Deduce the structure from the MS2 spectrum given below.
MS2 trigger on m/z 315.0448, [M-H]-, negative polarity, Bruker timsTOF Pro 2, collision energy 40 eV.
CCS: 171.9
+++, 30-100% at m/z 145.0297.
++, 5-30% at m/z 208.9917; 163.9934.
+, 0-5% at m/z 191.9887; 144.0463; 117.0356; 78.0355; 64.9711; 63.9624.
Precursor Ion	C15H11N2O4S-
Formula	C15H12N2O4S
Smiles	O=c1ccc2cc(S(=O)(=O)NCc3ccncc3)ccc2o1
